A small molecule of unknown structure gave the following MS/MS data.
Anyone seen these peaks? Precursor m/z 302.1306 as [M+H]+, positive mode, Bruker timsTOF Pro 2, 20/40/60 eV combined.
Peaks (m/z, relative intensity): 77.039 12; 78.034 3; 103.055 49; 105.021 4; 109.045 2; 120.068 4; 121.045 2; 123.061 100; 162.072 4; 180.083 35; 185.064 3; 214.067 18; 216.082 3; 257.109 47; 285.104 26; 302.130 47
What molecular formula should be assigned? C16H16FN3O2
Enter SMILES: CN(CCc1ccc(F)cc1)C(=O)c1ccc(C(N)=O)nc1
